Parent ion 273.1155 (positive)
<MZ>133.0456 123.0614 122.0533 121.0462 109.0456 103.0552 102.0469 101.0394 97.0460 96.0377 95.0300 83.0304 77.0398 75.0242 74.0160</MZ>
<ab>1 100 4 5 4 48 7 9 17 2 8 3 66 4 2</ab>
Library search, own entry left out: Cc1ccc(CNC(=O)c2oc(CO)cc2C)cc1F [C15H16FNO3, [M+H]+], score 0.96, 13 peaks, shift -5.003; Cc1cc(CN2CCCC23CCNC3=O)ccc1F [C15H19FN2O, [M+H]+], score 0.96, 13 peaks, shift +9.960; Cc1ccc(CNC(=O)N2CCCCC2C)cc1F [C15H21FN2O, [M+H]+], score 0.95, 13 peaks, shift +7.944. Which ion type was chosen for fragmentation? [M+H]+. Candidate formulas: C6H15ClF2N8 (+2.2 ppm), C14H13FN4O (+3.2 ppm), C14H16N4S (-4.9 ppm), C7H10F2N10 (+8.9 ppm), C9H20O9 (-9.2 ppm); 29 CHNOPSFCl formulas within 10 ppm. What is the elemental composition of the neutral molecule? C14H13FN4O. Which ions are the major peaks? 123.0614 C8H8F+, 97.0460 C6H6F+, 95.0300 C6H4F+. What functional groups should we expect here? benzene ring; pyrimidine; aryl fluoride. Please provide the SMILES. Cc1cc(CNc2ncnc3onc(C)c23)ccc1F. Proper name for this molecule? N-[(4-fluoro-3-methylphenyl)methyl]-3-methyl-[1,2]oxazolo[5,4-d]pyrimidin-4-amine. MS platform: Bruker timsTOF Pro 2. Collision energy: 60 eV. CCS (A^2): 165.3.
